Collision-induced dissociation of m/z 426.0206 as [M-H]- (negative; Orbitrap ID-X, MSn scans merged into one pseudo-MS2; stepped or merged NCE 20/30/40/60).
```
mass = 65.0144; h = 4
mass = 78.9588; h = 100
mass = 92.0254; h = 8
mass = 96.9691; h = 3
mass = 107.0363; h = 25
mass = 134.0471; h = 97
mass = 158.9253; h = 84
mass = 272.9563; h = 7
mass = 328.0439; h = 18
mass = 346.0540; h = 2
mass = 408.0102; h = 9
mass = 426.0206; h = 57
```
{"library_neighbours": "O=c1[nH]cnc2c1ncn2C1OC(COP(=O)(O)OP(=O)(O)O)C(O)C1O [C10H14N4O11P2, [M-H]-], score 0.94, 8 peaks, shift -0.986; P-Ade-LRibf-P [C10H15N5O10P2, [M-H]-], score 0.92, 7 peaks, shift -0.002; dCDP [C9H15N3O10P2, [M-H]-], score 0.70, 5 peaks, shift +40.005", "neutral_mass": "427.0294", "formula": "C10H15N5O10P2", "precursor_ion": "C10H14N5O10P2-", "fragments": "408.0102 C10H12N5O9P2-, 328.0439 C10H11N5O6P-, 272.9563 C5H7O9P2-, 158.9253 HO6P2-, 134.0471 C5H4N5-, 78.9588 O3P-", "np_class": "Carbohydrates; Nucleosides; Purine nucleos(t)ides", "groups": "alcohol; phosphate; imidazole; pyrimidine", "name": "Adenosine 5'-diphosphate", "smiles": "Nc1ncnc2c1ncn2C1OC(COP(=O)(O)OP(=O)(O)O)C(O)C1O", "reported_from": "Arabidopsis thaliana, Homo sapiens, Escherichia coli, among others"}
